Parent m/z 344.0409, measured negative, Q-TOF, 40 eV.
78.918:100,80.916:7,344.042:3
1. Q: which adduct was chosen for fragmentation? [M-H]-
2. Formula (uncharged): C16H16BrN3O
3. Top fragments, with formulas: 78.918 Br-
4. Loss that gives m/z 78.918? C16H15N3O
5. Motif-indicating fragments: 78.918 = bromide
6. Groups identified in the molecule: amide, pyridine, aryl bromide
7. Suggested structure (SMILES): Cc1cc(NC(=O)c2cc(Br)cnc2C2CC2)cc(C)n1
